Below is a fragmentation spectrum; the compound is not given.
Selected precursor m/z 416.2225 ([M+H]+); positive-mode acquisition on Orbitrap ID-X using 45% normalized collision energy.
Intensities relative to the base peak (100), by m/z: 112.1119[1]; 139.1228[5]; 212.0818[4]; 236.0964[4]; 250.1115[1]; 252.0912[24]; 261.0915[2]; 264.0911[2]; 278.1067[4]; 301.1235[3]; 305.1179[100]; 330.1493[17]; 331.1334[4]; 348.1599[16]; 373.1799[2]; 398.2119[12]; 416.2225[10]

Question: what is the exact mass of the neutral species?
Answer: 415.2154
Question: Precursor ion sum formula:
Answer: C20H30N7OS+
Question: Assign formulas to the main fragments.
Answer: 398.2119 C20H28N7S+, 348.1599 C15H22N7OS+, 330.1493 C15H20N7S+, 305.1179 C13H17N6OS+, 139.1228 C8H15N2+
Question: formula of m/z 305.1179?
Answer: C13H17N6OS+
Question: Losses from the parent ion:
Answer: H2O (water) to 398.2119
Question: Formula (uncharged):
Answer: C20H29N7OS
Question: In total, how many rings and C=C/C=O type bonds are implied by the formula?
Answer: 10
Question: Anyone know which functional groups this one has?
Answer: amide; tertiary amine; aniline nitrogen; thioether; piperazine; pyrazole; pyrimidine
Question: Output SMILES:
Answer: C1CCC(N2CCN(C(=O)c3nc(N4CCSCC4)c4cn(C)nc4n3)CC2)C1
Question: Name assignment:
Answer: 4-[6-(4-CYCLOPENTYLPIPERAZINE-1-CARBONYL)-2-METHYL-2H-PYRAZOLO[3,4-D]PYRIMIDIN-4-YL]THIOMORPHOLINE
